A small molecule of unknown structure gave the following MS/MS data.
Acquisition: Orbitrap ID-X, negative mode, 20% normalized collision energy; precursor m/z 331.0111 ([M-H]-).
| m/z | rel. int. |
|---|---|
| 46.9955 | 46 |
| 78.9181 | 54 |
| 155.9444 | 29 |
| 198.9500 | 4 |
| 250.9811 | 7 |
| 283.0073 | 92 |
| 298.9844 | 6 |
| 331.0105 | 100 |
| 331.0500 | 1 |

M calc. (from [M-H]-): 331.0111 + 1.0073 = 332.0184 Da
The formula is C12H17BrN2O2S (-3.1 ppm, RDBE 5).
Top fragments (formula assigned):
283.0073 C11H12BrN2O2-, loss of methanethiol (CH4S)
250.9811 C10H8BrN2O-, loss of C2H8OS
155.9444 C5H3BrN-, loss of C7H13NO2S
78.9181 Br-, loss of C12H16N2O2S; bromide
46.9955 CH3S-, loss of C11H13BrN2O2
Structure: COC(CCSC)CNC(=O)c1cncc(Br)c1 (C12H17BrN2O2S).
